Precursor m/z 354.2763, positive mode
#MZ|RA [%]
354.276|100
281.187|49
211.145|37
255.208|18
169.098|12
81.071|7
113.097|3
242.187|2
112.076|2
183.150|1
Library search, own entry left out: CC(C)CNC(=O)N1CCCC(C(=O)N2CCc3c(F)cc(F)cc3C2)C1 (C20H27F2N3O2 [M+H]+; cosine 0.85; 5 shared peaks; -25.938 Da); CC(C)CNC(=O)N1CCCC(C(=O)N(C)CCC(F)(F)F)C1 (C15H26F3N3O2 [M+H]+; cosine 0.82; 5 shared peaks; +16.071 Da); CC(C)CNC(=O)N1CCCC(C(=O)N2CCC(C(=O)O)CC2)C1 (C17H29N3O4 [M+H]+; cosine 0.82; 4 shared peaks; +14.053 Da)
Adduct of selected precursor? [M+H]+
Possible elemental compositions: C12H35N9OS (+1.4 ppm), C19H35N3O3 (+3.3 ppm), C19H38ClF2N (+8.3 ppm); 13 CHNOPSFCl formulas within 10 ppm
What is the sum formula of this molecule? C19H35N3O3
What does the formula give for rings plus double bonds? 4
In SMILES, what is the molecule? COC1CCC(N(C)C(=O)C2CCCN(C(=O)NCC(C)C)C2)CC1
Record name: N3-(4-methoxycyclohexyl)-N3-methyl-N1-(2-methylpropyl)piperidine-1,3-dicarboxamide
Which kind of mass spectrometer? Bruker timsTOF Pro 2
CE: 20 eV
Collision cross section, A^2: 195.1
